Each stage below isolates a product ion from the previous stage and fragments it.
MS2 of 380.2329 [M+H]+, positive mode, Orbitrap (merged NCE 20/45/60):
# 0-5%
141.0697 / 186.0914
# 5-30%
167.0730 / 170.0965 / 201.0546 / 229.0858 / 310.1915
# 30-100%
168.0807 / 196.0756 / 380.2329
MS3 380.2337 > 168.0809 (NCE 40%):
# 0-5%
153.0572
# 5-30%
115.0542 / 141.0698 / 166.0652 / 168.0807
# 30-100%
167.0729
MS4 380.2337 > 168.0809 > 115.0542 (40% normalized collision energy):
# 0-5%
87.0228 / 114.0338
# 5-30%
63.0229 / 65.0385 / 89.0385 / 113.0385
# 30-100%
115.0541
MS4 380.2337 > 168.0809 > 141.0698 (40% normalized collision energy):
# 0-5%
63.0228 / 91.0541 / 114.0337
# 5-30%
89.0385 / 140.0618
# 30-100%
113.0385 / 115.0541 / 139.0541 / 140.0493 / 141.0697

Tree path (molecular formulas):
C23H30N3O2+ -(C11H20N2O2)-> C12H10N+ -(C3H3N)-> C9H7+
C23H30N3O2+ -(C11H20N2O2)-> C12H10N+ -(CHN)-> C11H9+
Based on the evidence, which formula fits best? C23H29N3O2. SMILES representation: CC(C)C(=O)NCC1CCCN(C(=O)c2c3c(nc4ccccc24)CCC3)C1.
